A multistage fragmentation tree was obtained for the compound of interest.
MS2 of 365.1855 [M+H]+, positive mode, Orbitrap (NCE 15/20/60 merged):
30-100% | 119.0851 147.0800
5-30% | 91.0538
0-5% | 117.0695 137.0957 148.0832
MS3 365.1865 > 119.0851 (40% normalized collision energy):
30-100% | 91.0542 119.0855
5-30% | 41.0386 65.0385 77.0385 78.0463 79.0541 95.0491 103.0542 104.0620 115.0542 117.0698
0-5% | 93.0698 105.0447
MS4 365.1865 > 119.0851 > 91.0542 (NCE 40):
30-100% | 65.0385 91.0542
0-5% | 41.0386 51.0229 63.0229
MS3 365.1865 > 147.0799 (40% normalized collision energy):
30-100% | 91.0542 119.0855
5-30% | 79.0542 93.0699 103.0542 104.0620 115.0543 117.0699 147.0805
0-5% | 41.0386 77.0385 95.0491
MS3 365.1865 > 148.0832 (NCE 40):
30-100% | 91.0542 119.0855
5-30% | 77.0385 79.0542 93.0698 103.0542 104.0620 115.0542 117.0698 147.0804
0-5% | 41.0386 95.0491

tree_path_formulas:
C22H25N2O3+ -(C13H14N2O3)-> C9H11+ -(C2H4)-> C7H7+
C22H25N2O3+ -(C12H14N2O2)-> C10H11O+
{"formula": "C22H24N2O3", "smiles": "COC(=O)C(Cc1c[nH]c2ccccc12)NC(=O)c1c(C)cc(C)cc1C"}
